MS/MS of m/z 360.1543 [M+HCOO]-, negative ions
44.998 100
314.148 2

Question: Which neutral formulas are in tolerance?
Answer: C11H26ClN3O5 (0.0 ppm), C15H20F3N3O (+0.8 ppm), C10H18FN9O2 (-2.1 ppm), C12H22ClN7O (-4.2 ppm), C18H19F2N3 (+4.4 ppm); 17 CHNOPSFCl formulas within 5 ppm
Question: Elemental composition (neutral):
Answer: C15H20F3N3O
Question: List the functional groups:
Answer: amide, pyridine, pyrrolidine, trifluoromethyl
Question: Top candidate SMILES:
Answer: C(F)(F)(F)c1cccc(N2CCC(C(=O)NC(C)(C)C)C2)n1
Question: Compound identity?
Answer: N-tert-butyl-1-[6-(trifluoromethyl)pyridin-2-yl]pyrrolidine-3-carboxamide
Question: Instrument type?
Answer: Orbitrap ID-X
Question: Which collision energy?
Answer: NCE 20
